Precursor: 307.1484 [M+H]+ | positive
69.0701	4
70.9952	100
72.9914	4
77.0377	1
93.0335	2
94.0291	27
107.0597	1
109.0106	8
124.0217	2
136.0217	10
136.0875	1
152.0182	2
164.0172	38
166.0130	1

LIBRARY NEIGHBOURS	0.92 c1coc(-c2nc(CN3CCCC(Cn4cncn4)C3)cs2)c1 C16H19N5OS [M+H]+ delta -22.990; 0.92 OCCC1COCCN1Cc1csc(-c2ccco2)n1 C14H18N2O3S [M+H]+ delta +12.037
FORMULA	C16H22N2O2S
FRAGMENTS	164.0172 C8H6NOS+, 136.0217 C7H6NS+, 69.0701 C5H9+
RDBE	7
SMILES	COCCN(Cc1csc(-c2ccco2)n1)C(C)C1CC1
INSTRUMENT	Bruker timsTOF Pro 2
COLLISION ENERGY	60 eV
CCS	167.4
